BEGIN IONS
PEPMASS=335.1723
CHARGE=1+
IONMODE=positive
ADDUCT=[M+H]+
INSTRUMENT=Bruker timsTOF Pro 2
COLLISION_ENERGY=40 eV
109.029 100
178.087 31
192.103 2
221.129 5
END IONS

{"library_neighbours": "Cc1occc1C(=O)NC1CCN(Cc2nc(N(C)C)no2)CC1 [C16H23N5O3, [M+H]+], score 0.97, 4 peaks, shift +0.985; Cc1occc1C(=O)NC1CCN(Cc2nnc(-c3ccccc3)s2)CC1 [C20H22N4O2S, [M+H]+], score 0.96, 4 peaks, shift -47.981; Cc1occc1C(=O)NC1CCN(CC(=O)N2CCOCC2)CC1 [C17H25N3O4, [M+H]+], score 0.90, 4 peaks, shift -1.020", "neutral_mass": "334.1641", "candidate_formulas": "C11H25F3N4O2S (0.0 ppm), C16H22N4O4 (+2.7 ppm), C10H23N8O3P (+5.8 ppm), C13H26N4O4S (-7.3 ppm), C13H23F5N2O2 (-8.8 ppm); 33 CHNOPSFCl formulas within 10 ppm", "formula": "C16H22N4O4", "smiles": "N(C(=O)c1ccoc1C)C1CCN(Cc2nc(COC)no2)CC1", "name": "N-(1-{[3-(methoxymethyl)-1,2,4-oxadiazol-5-yl]methyl}piperidin-4-yl)-2-methylfuran-3-carboxamide"}
